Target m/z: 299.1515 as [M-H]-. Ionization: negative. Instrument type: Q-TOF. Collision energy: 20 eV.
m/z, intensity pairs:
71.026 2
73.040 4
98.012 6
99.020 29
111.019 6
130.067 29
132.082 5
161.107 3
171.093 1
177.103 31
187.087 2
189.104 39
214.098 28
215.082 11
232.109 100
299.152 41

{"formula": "C16H20N4O2", "smiles": "Cc1cccc(C)c1NCC(=O)NCc1nc(C2CC2)no1", "name": "N-[(3-cyclopropyl-1,2,4-oxadiazol-5-yl)methyl]-2-[(2,6-dimethylphenyl)amino]acetamide"}
